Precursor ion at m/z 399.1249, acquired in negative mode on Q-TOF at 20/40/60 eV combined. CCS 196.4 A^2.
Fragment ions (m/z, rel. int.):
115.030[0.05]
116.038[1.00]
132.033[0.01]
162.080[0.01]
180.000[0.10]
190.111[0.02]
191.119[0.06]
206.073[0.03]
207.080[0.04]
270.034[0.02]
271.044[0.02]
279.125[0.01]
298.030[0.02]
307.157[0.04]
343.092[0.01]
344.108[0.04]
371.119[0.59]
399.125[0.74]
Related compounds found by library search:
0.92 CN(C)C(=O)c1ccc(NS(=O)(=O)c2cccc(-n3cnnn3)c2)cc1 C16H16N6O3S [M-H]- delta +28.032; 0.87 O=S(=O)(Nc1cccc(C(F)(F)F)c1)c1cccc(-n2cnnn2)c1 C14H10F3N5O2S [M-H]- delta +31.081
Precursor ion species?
[M-H]-
Which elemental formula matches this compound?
C18H20N6O3S
Identify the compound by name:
N,N-diethyl-4-[3-(1H-1,2,3,4-tetrazol-1-yl)benzenesulfonamido]benzamide
What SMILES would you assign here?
n1(-c2cccc(S(=O)(=O)Nc3ccc(C(=O)N(CC)CC)cc3)c2)cnnn1
